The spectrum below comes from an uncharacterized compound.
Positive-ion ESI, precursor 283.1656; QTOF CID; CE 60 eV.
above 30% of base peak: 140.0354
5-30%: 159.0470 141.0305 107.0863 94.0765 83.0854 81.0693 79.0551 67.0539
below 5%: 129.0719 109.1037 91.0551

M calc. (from [M+H]+): 283.1656 - 1.0073 = 282.1583 Da
Even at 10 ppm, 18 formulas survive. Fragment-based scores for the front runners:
C14H22N2O4 +1.3 ppm, 68%
C12H24F2N2OS +2.1 ppm, 49%
C9H23ClN6O2 +4.3 ppm, 47%
C8H23N6O3P +5.0 ppm, 47%
C12H21F3N2O2 +10.0 ppm, 49%
The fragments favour C14H22N2O4 (+1.3 ppm; RDBE 5).
Which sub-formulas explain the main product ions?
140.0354 C6H6NO3+, loss of C8H17NO
107.0863 C8H11+, loss of C6H12N2O4
83.0854 C6H11+, loss of C8H12N2O4
79.0551 C6H7+, loss of C8H16N2O4
67.0539 C5H7+, loss of C9H16N2O4
Hence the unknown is COCc1cc(C(=O)NCC(O)C2CCCCC2)no1, corresponding to C14H22N2O4.
